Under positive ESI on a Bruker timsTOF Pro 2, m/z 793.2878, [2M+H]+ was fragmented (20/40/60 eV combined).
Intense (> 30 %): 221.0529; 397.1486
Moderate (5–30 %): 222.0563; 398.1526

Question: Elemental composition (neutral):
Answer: C21H18F2N4O2
